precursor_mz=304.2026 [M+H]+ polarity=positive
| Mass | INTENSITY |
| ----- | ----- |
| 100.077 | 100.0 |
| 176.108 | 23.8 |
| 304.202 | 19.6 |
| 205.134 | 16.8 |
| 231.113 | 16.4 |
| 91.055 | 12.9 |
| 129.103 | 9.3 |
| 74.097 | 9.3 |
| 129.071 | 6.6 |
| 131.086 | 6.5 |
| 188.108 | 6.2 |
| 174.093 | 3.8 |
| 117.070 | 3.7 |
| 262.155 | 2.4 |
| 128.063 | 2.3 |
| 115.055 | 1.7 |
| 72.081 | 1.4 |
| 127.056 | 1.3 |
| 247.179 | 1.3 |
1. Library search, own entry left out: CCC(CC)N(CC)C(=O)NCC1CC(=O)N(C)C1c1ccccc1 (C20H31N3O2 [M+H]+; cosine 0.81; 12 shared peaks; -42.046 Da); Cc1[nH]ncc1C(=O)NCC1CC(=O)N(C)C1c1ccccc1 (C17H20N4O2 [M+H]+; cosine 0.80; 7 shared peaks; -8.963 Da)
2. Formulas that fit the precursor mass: C14H26FN3O3 (-1.6 ppm), C17H25N3O2 (+2.1 ppm), C12H26ClN7 (+5.0 ppm); 10 CHNOPSFCl formulas within 10 ppm
3. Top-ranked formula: C17H25N3O2
4. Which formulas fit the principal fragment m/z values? 205.134 C12H17N2O+; 176.108 C11H14NO+; 100.077 C5H10NO+
5. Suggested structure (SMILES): CC(C)N(C)C(=O)NCC1CC(=O)N(C)C1c1ccccc1
6. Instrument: Bruker timsTOF Pro 2
7. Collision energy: 20/40/60 eV combined
8. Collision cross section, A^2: 174.9
